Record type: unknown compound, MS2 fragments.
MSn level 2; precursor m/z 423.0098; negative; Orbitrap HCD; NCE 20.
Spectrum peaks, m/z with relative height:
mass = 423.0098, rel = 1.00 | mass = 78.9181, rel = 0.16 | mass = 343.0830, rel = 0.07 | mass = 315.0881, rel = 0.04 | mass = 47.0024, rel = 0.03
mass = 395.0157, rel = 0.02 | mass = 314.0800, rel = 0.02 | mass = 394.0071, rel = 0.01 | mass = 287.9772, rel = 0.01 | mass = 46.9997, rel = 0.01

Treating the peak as [M-H]- leaves a neutral of 423.0098 + 1.0073 = 424.0171 Da.
Allowing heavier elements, C19H13BrN4O3 fits at -0.1 ppm (RDBE 15).
Given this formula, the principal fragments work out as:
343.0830 C19H11N4O3-, loss of hydrogen bromide (BrH)
315.0881 C18H11N4O2-, loss of CHBrO
Proposed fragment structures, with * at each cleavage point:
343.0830 *c1cn2c(Nc3ccc4c(c3)OCO4)c(-c3cccc(O)c3)nc2cn1
Solution: 3-{3-[(2H-1,3-BENZODIOXOL-5-YL)AMINO]-6-BROMOIMIDAZO[1,2-A]PYRAZIN-2-YL}PHENOL (C19H13BrN4O3), SMILES Oc1cccc(-c2nc3cnc(Br)cn3c2Nc2ccc3c(c2)OCO3)c1.
